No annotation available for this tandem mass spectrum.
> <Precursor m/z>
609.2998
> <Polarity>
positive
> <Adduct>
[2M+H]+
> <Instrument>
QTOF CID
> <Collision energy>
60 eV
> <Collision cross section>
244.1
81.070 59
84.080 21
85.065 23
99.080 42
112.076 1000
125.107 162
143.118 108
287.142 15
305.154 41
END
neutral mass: 304.1457
precursor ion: C26H49N4O8S2+
fragments: 143.118 C7H15N2O+, 125.107 C7H13N2+, 112.076 C6H10NO+, 99.080 C6H11O+, 81.070 C6H9+
formula: C13H24N2O4S
rdbe: 3
groups: lactam, sulfonamide
smiles: CC1CCC(CS(=O)(=O)N(C)CCN2CCCC2=O)O1
name: N-methyl-1-(5-methyloxolan-2-yl)-N-[2-(2-oxopyrrolidin-1-yl)ethyl]methanesulfonamide
